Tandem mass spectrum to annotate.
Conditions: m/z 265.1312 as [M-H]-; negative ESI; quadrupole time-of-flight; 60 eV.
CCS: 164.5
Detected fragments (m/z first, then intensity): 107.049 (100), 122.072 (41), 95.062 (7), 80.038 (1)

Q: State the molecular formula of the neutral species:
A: C12H18N4O3
Q: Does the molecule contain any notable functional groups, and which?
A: alcohol; urea; pyrimidine
Q: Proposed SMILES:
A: CCc1ncc(NC(=O)NC2(CO)CCOC2)cn1
